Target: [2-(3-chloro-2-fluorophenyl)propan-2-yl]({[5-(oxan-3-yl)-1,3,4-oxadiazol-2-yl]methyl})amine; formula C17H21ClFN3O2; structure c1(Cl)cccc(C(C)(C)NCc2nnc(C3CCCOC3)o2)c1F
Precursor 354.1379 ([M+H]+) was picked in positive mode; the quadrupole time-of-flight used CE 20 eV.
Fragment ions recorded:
**LARGE (above 30% of base peak)** 155.0826 [C7H11N2O2+], 171.0396, 184.1093 [C8H14N3O2+], 354.1398 [C17H22ClFN3O2+]
**MEDIUM (5-30%)** 143.0061, 200.0614, 200.0680, 200.0835
